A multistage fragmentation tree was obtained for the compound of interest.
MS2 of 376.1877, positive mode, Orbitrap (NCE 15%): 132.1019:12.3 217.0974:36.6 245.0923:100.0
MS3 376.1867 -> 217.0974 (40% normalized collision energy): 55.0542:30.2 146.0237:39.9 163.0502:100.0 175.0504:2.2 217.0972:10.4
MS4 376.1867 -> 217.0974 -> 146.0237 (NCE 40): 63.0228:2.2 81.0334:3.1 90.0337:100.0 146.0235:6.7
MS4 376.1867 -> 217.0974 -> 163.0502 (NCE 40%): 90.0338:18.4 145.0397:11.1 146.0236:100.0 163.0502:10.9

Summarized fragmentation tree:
C19H26N3O5+ -(C7H13NO3)-> C12H13N2O2+ -(C4H9N)-> C8H4NO2+
C19H26N3O5+ -(C7H13NO3)-> C12H13N2O2+ -(C4H6)-> C8H7N2O2+
Which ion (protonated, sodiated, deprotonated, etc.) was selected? [M+H]+
Empirical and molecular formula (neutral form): C19H25N3O5
Compound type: Carboxylic acids and derivatives
Deduced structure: CC(C)CC(NC(=O)C(C(C)C)n1c(=O)[nH]c2ccccc2c1=O)C(=O)O
Name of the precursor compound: EiM07-17670
